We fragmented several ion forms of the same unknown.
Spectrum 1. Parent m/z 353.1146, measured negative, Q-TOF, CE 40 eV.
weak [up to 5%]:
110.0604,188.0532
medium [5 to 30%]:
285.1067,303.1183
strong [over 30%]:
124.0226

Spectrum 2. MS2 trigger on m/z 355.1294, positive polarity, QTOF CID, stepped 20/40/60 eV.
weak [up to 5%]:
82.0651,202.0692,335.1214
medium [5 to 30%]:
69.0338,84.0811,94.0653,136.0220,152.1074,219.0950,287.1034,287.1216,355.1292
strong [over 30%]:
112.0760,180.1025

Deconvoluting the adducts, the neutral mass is 354.1219 from 353.1146 as [M-H]-, 354.1221 from 355.1294 as [M+H]+.
Question: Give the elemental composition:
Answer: C17H20F2N2O2S
Question: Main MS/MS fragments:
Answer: from the [M+H]+ precursor, 287.1216 C16H19N2OS+, 180.1025 C10H14NO2+, 152.1074 C9H14NO+, 112.0760 C6H10NO+, 84.0811 C5H10N+
Question: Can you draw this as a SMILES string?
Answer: O=C(Nc1ccccc1SC(F)F)C1CCN(C(=O)C2CC2)CC1
